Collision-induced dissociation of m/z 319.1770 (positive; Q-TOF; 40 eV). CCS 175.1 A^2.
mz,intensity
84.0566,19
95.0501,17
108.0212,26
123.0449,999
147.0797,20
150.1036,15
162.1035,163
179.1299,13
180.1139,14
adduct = [M+H]+
candidate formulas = C16H22N4O3 (+1.7 ppm), C14H19FN8 (-6.1 ppm), C16H25ClF2N2 (+7.2 ppm); 23 CHNOPSFCl formulas within 10 ppm
formula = C16H22N4O3
fragments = 162.1035 C9H12N3+, 123.0449 C7H7O2+
smiles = CCc1occc1C(=O)NCC1CC(c2nncn2C)CC1O
